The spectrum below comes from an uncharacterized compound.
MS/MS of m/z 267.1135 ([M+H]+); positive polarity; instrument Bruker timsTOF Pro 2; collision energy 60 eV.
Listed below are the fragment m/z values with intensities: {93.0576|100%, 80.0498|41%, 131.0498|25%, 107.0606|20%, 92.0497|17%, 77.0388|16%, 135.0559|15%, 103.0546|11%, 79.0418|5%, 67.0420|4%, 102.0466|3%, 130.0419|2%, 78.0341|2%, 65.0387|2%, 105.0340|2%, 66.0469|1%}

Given [M+H]+, one obtains M = 267.1135 - 1.0073 = 266.1062 Da.
19 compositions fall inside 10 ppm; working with C16H14N2O2 (+2.6 ppm; RDBE 11).
MS2 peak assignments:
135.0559 C7H7N2O+, loss of C9H8O
131.0498 C9H7O+, loss of C7H8N2O
107.0606 C6H7N2+, loss of C10H8O2
103.0546 C8H7+, loss of C8H8N2O2
93.0576 C6H7N+, loss of C10H8NO2
92.0497 C6H6N+, loss of C10H9NO2
80.0498 C5H6N+, loss of C11H9NO2
79.0418 C5H5N+, loss of C11H10NO2
77.0388 C6H5+, loss of C10H10N2O2; phenyl
Identified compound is 2-(1-benzofuran-2-yl)-N-[(pyridin-4-yl)methyl]acetamide; C16H14N2O2; O=C(Cc1cc2ccccc2o1)NCc1ccncc1
